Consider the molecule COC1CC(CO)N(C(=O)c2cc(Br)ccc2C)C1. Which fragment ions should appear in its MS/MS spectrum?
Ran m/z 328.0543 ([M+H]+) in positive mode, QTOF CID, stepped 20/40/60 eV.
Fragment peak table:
Large [> 30 %]: 168.9658 [C7H6Br+], 196.9608 [C8H6BrO+]. Medium [5–30 %]: 89.0391 [C7H5+], 90.0468 [C7H6+], 114.0923 [C6H12NO+], 310.0440 [C14H17BrNO2+], 328.0554 [C14H19BrNO3+].
CCS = 165.3
